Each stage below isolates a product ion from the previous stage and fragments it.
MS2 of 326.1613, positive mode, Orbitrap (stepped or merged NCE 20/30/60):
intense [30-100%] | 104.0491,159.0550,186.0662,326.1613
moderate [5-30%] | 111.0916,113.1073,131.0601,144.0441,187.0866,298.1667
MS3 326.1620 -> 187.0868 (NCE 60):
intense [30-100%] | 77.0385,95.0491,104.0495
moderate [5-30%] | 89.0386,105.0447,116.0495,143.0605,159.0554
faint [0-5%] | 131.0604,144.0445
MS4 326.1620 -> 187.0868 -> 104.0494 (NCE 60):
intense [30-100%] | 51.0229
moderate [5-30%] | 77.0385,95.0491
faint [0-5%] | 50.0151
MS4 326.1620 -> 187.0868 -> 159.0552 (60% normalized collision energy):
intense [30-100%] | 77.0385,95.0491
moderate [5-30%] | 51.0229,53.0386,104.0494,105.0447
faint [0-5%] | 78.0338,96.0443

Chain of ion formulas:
C17H20N5O2+ -(C6H9N3O)-> C11H11N2O+ -(C4H5NO)-> C7H6N+
C17H20N5O2+ -(C6H9N3O)-> C11H11N2O+ -(C2H4)-> C9H7N2O+
{"adduct": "[M+H]+", "formula": "C17H19N5O2", "smiles": "Cc1ccc(-n2cnnc2)c(C(=O)N2CCN(C3CC3)C(=O)C2)c1"}
